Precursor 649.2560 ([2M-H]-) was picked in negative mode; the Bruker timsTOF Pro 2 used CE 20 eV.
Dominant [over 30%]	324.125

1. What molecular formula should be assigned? C19H19NO4
2. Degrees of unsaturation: 11
